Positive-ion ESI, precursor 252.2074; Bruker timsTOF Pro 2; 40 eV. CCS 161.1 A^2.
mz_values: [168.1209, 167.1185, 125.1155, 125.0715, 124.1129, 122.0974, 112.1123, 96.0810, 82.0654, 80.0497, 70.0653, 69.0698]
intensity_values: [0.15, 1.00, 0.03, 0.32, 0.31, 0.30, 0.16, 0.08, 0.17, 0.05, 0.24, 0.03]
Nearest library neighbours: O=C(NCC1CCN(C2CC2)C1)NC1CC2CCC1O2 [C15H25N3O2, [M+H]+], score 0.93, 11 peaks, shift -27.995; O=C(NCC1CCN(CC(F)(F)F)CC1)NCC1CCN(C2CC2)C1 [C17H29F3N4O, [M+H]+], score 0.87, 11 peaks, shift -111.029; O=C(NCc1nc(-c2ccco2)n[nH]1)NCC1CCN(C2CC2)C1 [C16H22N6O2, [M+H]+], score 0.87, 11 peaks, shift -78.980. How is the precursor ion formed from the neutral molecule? [M+H]+. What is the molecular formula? C14H25N3O. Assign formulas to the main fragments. 167.1185 C9H15N2O+, 125.0715 C6H9N2O+, 124.1129 C8H14N+, 122.0974 C8H12N+, 112.1123 C7H14N+, 96.0810 C6H10N+, 82.0654 C5H8N+, 70.0653 C4H8N+. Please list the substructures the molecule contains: tertiary amine; urea; pyrrolidine. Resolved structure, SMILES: C1(N2CCC(CNC(=O)NC3CCCC3)C2)CC1. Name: 1-cyclopentyl-3-[(1-cyclopropylpyrrolidin-3-yl)methyl]urea.
